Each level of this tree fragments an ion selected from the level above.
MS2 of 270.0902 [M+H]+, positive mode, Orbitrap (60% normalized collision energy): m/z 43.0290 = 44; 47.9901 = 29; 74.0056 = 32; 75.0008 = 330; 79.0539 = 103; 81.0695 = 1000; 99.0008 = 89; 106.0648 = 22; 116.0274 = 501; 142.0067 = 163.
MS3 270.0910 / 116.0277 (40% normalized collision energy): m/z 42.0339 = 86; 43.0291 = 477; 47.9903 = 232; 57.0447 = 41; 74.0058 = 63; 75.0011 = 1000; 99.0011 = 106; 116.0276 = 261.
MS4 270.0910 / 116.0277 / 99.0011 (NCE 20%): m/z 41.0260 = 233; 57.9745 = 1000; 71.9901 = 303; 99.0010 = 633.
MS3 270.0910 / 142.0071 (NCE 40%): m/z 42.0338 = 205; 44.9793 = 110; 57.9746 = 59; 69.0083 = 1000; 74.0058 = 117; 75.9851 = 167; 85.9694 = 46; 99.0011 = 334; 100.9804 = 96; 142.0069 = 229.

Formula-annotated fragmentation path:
C11H16N3O3S+, minus C8H10O3 gives C3H6N3S+, minus H3N gives C3H3N2S+
C11H16N3O3S+, minus C7H12O2 gives C4H4N3OS+
FORMULA: C11H15N3O3S
SMILES: Cc1nnc(NC(=O)C2CCCCC2C(=O)O)s1
NAME: 2-[(5-methyl-1,3,4-thiadiazol-2-yl)carbamoyl]cyclohexane-1-carboxylic Acid
